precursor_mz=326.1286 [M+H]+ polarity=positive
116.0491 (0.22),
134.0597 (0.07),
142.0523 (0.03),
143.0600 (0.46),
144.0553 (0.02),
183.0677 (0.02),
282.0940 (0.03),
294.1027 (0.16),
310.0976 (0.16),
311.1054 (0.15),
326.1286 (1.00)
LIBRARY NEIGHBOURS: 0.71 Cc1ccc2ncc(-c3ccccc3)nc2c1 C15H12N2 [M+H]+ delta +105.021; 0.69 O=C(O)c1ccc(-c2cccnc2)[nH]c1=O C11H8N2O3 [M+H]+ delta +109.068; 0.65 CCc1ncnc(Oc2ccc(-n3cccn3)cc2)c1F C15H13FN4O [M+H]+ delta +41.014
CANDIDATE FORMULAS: C21H15N3O (-0.6 ppm), C13H25ClNO4P (+1.1 ppm), C15H20ClF4N (-2.2 ppm), C10H17F2N5O5 (+4.8 ppm); 23 CHNOPSFCl formulas within 5 ppm
FORMULA: C21H15N3O
SMILES: COc1ccc2ccccc2c1-c1nnc2ccc3ccccc3n12
NAME: 1-(2-methoxynaphthalen-1-yl)-[1,2,4]triazolo[4,3-a]quinoline
INSTRUMENT: Orbitrap ID-X
COLLISION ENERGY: stepped or merged NCE 20/45/60
